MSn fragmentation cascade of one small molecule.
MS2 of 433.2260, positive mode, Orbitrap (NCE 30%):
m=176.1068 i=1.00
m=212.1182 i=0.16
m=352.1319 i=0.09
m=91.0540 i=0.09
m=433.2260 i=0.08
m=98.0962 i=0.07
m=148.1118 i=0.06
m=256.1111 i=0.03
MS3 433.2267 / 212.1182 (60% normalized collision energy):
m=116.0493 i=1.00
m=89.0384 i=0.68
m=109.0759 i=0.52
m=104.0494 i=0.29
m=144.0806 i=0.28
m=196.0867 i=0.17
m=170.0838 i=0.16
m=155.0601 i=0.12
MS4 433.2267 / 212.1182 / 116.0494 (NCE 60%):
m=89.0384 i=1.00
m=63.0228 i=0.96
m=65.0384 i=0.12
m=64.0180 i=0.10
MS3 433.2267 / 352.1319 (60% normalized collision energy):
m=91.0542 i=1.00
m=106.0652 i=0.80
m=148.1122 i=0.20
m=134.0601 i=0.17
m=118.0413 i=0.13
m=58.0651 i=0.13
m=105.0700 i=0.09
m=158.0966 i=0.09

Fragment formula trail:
C22H33N4O3S+, minus C9H19NO3S gives C13H14N3+, minus C5H8N2 gives C8H6N+
adduct	[M+H]+
formula	C22H32N4O3S
smiles	Cc1nn(Cc2ccc(C(=O)NC(C)C)cc2)c(C)c1S(=O)(=O)N1CCC(C)CC1
name	4-({3,5-DIMETHYL-4-[(4-METHYLPIPERIDIN-1-YL)SULFONYL]-1H-PYRAZOL-1-YL}METHYL)-N-(PROPAN-2-YL)BENZAMIDE
